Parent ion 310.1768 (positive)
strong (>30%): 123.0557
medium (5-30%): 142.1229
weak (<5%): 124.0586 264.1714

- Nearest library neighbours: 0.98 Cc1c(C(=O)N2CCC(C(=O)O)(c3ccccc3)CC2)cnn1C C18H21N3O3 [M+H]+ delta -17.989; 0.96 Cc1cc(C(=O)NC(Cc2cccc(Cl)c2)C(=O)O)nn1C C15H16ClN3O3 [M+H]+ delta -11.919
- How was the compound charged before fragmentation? [M+H]+
- Which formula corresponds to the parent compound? C15H23N3O4
- Peak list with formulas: 142.1229 C8H16NO+; 123.0557 C6H7N2O+
- What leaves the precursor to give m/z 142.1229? C7H8N2O3
- What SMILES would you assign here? CCOC1CC(NC(=O)c2cn(C)nc2C)(C(=O)O)C1(C)C
- Instrument: Bruker timsTOF Pro 2
- Which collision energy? 20/40/60 eV combined
- Collision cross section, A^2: 170.9
